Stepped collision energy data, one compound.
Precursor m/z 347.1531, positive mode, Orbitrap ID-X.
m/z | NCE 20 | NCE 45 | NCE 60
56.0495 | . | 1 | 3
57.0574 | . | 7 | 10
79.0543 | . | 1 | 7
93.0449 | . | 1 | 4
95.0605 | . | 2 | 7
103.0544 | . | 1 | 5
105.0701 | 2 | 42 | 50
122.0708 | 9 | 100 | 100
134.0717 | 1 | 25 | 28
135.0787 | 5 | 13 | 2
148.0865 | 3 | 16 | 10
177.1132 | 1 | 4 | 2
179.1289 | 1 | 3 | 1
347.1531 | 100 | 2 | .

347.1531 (C17H23N4O2S+) rules the low-energy spectrum, and 122.0708 (C6H8N3+) rules the high-energy one.
Adduct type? [M+H]+. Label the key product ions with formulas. 148.0865 C8H10N3+, 135.0787 C7H9N3+, 134.0717 C7H8N3+, 122.0708 C6H8N3+, 105.0701 C8H9+, 57.0574 C3H7N+. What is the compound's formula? C17H22N4O2S. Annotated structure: Cc1ccc(N2CC(N(C)S(=O)(=O)CCc3ccccc3)C2)nn1.
